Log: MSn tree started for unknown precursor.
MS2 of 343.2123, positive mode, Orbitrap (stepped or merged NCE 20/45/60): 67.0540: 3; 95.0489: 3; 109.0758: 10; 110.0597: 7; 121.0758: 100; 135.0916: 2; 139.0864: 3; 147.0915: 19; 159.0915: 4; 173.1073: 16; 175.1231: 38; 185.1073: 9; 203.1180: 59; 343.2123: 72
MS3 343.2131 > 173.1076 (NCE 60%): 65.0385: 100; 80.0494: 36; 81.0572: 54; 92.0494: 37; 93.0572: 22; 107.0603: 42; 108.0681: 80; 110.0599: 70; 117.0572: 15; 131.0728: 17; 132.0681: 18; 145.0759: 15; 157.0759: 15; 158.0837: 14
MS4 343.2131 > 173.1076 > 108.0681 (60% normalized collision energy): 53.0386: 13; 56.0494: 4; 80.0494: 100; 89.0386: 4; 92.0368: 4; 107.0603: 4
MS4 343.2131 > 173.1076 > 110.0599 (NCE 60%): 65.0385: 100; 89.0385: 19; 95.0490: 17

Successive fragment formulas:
C19H27N4O2+ -(C8H14N2O2)-> C11H13N2+ -(C5H5)-> C6H8N2+
- Ion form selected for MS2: [M+H]+
- What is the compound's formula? C19H26N4O2
- Report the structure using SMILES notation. Cc1ccc(N2CCC(C(=O)N3CCN(C4CC4)C(=O)C3)CC2)nc1
